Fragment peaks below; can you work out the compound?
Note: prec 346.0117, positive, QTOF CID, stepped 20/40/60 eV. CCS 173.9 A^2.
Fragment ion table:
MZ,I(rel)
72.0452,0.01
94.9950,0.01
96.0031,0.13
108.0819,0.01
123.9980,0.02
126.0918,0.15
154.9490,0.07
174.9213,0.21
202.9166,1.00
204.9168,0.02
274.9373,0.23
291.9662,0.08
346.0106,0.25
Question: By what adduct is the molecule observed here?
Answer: [M+H]+
Question: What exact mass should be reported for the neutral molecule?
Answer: 345.0034
Question: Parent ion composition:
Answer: C13H17BrNO3S+
Question: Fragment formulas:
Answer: 274.9373 C9H8BrO3S+, 202.9166 C6H4BrOS+, 174.9213 C5H4BrS+, 126.0918 C7H12NO+, 96.0031 C5H4S+
Question: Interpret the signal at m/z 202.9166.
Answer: C6H4BrOS+
Question: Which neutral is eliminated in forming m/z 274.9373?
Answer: C4H9N
Question: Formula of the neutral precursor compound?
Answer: C13H16BrNO3S
Question: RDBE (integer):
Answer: 6
Question: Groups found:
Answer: amide, benzene ring, aryl bromide
Question: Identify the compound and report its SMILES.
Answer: c1(Br)cccc(S(=O)(=O)CCC(=O)NC2CCC2)c1
